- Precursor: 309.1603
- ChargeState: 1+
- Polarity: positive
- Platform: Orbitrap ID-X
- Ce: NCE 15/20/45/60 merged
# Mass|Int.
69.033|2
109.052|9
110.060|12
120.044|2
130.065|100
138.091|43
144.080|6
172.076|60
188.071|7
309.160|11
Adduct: [M+H]+
Candidate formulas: C12H20N8S (-0.5 ppm), C13H26Cl2N4 (-1.4 ppm), C19H20N2O2 (+1.8 ppm), C18H25ClO2 (-4.2 ppm); 15 CHNOPSFCl formulas within 5 ppm
What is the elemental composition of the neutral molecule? C19H20N2O2
Major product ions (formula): 172.076 C11H10NO+; 144.080 C10H10N+; 138.091 C8H12NO+; 130.065 C9H8N+; 110.060 C6H8NO+; 109.052 C6H7NO+
Putative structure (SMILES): c12cc[nH]c1cccc2CCC(=O)Nc1ccccc1OCC
Chemical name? N-(2-ETHOXYPHENYL)-3-(1H-INDOL-4-YL)PROPANAMIDE
